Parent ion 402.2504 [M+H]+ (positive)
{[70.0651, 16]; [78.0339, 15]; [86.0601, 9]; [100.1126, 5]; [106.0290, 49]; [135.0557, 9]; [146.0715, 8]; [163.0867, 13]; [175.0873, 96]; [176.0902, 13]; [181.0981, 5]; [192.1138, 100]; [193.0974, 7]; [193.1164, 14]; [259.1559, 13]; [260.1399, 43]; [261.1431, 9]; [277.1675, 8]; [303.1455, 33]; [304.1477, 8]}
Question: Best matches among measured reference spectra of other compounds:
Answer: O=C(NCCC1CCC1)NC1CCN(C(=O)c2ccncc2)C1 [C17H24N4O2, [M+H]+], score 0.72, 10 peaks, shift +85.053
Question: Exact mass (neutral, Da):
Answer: 401.2427
Question: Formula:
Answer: C21H31N5O3
Question: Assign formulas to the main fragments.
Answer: 303.1455 C15H19N4O3+; 260.1399 C14H18N3O2+; 192.1138 C10H14N3O+; 175.0873 C10H11N2O+; 106.0290 C6H4NO+
Question: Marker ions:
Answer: 70.0651 = pyrrolinium (proline/pyrrolidine immonium)
Question: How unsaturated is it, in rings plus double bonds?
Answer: 9
Question: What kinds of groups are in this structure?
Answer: amide; urea; pyridine; pyrrolidine
Question: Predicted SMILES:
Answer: O=C(CCCNC(=O)NC1CCCCC1)NC1CCN(C(=O)c2ccccn2)C1
Question: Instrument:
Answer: Bruker timsTOF Pro 2
Question: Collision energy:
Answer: 40 eV
Question: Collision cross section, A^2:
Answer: 197.4
